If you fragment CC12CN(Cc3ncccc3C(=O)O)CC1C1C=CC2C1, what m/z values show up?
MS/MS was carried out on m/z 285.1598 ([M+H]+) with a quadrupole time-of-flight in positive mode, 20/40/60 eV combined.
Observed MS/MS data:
mz 80.0503 intens 28
mz 82.0660 intens 29
mz 96.0816 intens 81
mz 108.0452 intens 35
mz 136.0401 intens 76
mz 175.1238 intens 42
mz 219.1134 intens 615
mz 285.1607 intens 1000
Collision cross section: 162.9
